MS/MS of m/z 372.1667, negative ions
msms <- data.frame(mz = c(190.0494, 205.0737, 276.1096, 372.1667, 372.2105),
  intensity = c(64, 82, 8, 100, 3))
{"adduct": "[M-H]-", "neutral_mass": "373.1750", "formula": "C18H23N5O4", "precursor_ion": "C18H22N5O4-", "smiles": "Cn1c(=O)c2cc(NC(=O)CCNC(=O)C3CCCC3)cnc2n(C)c1=O", "instrument": "Bruker timsTOF Pro 2", "collision_energy": "stepped 20/40/60 eV", "ccs": "203.9"}
